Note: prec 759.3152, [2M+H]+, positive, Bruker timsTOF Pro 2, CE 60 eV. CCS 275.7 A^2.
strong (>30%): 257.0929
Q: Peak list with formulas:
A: 257.0929 C14H13N2O3+
Q: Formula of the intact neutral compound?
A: C21H21N3O4
Q: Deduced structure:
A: COc1cccc(NC(=O)c2cccc(NC(=O)Cc3c(C)noc3C)c2)c1
